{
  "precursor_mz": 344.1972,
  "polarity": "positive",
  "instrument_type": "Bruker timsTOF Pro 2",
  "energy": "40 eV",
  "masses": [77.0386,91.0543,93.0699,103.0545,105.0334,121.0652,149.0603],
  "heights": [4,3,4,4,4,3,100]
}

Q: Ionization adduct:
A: [M+H]+
Q: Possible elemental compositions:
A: C19H25N3O3 (+1.0 ppm), C10H30N7O2PS (-5.8 ppm), C19H28ClF2N (+6.1 ppm), C14H23F2N7O (-9.6 ppm); 38 CHNOPSFCl formulas within 10 ppm
Q: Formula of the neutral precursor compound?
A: C19H25N3O3
Q: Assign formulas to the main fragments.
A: 149.0603 C9H9O2+, 93.0699 C7H9+, 77.0386 C6H5+
Q: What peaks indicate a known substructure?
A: 91.0543 = benzyl/tropylium; 77.0386 = phenyl
Q: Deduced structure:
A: CCN(Cc1cccc2c1OCCO2)C(=O)c1cc(C(C)C)n(C)n1
